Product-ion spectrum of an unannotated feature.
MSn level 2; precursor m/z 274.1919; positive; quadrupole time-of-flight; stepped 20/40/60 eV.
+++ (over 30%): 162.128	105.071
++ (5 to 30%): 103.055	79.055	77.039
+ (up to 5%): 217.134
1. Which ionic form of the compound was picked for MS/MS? [M+H]+
2. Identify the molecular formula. C16H23N3O
3. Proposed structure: CCN(Cc1nnc(C(C)C)o1)Cc1ccccc1C
